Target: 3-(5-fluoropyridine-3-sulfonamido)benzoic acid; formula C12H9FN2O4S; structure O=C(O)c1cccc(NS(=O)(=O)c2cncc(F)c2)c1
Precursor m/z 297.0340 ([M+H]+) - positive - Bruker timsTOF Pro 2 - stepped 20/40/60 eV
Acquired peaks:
279.024 100
97.032 60
137.047 24
297.035 23
91.042 20
119.037 18
120.044 11
70.022 6
96.025 5
90.034 3
143.991 3
